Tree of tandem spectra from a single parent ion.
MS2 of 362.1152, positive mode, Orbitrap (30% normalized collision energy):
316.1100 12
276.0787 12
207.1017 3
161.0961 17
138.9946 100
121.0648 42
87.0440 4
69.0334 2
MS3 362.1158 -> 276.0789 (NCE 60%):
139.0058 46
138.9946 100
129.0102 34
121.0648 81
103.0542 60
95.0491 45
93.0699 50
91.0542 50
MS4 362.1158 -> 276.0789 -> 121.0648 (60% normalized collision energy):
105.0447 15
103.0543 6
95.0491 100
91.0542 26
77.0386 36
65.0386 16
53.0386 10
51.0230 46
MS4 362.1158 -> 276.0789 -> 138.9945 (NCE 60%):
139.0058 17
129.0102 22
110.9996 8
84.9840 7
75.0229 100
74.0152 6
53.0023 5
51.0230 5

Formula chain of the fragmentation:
C19H21ClNO4+ -(C4H6O2)-> C15H15ClNO2+ -(C7H6ClNO)-> C8H9O+
C19H21ClNO4+ -(C4H6O2)-> C15H15ClNO2+ -(C8H11NO)-> C7H4ClO+
ADDUCT	[M+H]+
FORMULA	C19H20ClNO4
NAME	bezafibrate
SMILES	C(=O)(NCCc1ccc(OC(C)(C)C(=O)O)cc1)c1ccc(Cl)cc1
